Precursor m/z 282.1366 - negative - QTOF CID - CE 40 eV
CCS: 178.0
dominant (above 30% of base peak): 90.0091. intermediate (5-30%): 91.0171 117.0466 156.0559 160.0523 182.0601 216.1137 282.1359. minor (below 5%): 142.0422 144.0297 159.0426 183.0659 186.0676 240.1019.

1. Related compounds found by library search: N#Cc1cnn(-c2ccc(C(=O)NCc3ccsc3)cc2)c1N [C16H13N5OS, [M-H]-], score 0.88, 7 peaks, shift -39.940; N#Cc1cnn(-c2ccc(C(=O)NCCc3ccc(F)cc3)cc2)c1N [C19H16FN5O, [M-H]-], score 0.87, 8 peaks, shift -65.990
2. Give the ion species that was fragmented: [M-H]-
3. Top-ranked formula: C15H17N5O
4. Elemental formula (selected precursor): C15H16N5O-
5. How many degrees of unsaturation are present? 10
6. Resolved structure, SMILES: CC(C)(C)NC(=O)c1ccc(-n2ncc(C#N)c2N)cc1
